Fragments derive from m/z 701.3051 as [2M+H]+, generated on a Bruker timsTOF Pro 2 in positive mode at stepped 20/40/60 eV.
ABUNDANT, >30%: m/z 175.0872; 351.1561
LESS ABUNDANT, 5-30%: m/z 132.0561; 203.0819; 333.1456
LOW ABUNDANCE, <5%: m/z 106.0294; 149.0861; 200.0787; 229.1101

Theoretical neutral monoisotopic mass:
350.1491
Give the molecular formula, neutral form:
C18H18N6O2
Proposed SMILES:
c1(CNC(=O)C2CCCN2C(=O)c2ccccn2)nnc2ccccn12
Which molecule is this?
(2S)-1-(pyridine-2-carbonyl)-N-({[1,2,4]triazolo[4,3-a]pyridin-3-yl}methyl)pyrrolidine-2-carboxamide
